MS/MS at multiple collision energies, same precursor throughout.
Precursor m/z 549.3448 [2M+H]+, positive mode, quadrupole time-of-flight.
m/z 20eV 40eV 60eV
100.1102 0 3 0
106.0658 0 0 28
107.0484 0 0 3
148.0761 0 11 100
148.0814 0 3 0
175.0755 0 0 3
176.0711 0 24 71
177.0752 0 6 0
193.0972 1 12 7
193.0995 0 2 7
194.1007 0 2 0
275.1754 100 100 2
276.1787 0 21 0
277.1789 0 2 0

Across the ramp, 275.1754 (C16H23N2O2+) is the base peak at the low end and 148.0761 (C9H10NO+) at the high end.
Fragments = 275.1754 C16H23N2O2+, 193.0972 C10H13N2O2+, 176.0711 C10H10NO2+, 148.0761 C9H10NO+, 106.0658 C7H8N+
Formula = C16H22N2O2
Smiles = CC(=O)Nc1ccc(CC(=O)NC2CCCCC2)cc1
